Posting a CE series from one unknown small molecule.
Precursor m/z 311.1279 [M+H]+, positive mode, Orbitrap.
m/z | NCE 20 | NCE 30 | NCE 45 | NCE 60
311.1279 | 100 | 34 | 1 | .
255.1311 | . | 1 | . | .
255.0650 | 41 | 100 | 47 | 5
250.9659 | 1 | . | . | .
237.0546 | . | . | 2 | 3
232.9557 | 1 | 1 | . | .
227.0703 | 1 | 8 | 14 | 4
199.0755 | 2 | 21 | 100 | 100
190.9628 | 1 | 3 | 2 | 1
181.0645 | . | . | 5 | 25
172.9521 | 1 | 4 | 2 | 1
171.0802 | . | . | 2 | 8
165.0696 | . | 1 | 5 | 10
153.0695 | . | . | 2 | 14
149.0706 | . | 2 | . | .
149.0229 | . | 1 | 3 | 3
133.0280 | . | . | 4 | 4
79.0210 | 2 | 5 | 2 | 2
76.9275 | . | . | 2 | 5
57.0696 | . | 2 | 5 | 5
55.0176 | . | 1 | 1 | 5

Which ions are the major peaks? 255.0650 C15H11O4+; 227.0703 C14H11O3+
So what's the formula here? C19H18O4
Structure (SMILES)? CCCCOc1ccc(-c2cc3ccc(O)cc3oc2=O)cc1
